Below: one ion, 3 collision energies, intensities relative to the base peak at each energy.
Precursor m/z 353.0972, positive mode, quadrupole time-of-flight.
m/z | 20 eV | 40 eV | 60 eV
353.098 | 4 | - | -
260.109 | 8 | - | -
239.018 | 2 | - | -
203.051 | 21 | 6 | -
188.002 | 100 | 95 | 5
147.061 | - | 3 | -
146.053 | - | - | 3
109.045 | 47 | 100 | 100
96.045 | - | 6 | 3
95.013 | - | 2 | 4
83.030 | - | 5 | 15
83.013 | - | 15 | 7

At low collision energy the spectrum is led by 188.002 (C6H6NO4S+); at high energy, 109.045 (C7H6F+) takes over.
Adduct	[M+H]+
Formula	C16H17FN2O4S
Smiles	CNS(=O)(=O)c1cc(C(=O)N(Cc2cccc(F)c2)C2CC2)co1
Name	N-cyclopropyl-N-[(3-fluorophenyl)methyl]-5-(methylsulfamoyl)furan-3-carboxamide
